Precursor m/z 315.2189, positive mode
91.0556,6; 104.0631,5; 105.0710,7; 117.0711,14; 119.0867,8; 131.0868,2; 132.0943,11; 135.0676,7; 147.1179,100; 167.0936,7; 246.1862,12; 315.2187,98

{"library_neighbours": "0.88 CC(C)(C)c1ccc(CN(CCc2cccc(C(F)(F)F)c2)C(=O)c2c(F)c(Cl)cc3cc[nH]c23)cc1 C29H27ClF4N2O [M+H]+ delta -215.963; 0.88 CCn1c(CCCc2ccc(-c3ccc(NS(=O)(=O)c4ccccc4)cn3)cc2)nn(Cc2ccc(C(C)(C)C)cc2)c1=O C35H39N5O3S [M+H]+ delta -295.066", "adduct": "[M+H]+", "formula": "C18H26N4O", "fragments": "246.1862 C16H24NO+, 147.1179 C11H15+, 117.0711 C9H9+", "smiles": "COC1CC(c2ncn[nH]2)N(Cc2cccc(C(C)(C)C)c2)C1", "instrument": "Bruker timsTOF Pro 2", "collision_energy": "20/40/60 eV combined", "ccs": "179.7"}
